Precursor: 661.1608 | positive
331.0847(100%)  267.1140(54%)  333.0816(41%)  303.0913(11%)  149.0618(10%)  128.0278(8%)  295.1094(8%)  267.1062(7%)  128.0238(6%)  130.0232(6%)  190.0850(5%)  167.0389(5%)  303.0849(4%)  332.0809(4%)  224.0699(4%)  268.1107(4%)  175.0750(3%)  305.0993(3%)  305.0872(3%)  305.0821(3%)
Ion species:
[2M+H]+
Identify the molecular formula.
C17H15ClN2O3
Label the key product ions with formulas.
331.0847 C17H16ClN2O3+; 190.0850 C11H12NO2+; 175.0750 C11H11O2+
Structure, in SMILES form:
O=C(NC1CC1c1ccc2c(c1)OCCO2)c1ccncc1Cl
MS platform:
Bruker timsTOF Pro 2
Energy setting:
20/40/60 eV combined
CCS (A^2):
239.6
